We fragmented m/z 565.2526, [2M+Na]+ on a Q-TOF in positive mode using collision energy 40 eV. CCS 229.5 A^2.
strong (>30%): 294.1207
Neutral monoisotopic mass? 271.1321
Which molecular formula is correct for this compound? C15H17N3O2
Which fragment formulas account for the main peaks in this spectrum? 294.1207 C15H17N3NaO2+
